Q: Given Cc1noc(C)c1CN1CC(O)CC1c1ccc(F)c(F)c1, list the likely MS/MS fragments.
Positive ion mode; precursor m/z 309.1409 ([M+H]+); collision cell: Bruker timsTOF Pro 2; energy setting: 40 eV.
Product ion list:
68.050|100.0 <C4H6N+>
110.061|89.3 <C6H8NO+>
145.045|3.2
165.052|15.7 <C10H7F2+>
180.061|2.7 <C10H8F2N+>
182.078|14.3 <C10H10F2N+>
Collision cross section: 168.2
